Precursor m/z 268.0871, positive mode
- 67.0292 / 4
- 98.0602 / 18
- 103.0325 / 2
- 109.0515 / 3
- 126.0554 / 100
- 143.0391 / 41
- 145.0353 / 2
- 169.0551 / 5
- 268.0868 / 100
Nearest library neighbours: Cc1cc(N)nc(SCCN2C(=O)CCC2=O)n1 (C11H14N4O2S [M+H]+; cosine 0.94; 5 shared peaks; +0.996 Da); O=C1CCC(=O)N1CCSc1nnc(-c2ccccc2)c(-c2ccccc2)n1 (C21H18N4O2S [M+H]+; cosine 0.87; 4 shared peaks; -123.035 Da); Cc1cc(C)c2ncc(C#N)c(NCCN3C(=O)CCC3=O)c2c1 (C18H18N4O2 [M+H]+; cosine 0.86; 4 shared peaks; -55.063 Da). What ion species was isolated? [M+H]+. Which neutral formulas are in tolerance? C8H7F2N9 (+2.2 ppm), C10H13N5O2S (+3.1 ppm), C9H18ClN3O2S (-3.8 ppm), C9H15ClF5N (-5.6 ppm); 23 CHNOPSFCl formulas within 10 ppm. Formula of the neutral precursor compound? C10H13N5O2S. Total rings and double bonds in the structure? 7. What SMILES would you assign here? Nc1cc(N)nc(SCCN2C(=O)CCC2=O)n1. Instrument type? Bruker timsTOF Pro 2. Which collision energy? stepped 20/40/60 eV. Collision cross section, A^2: 155.4.
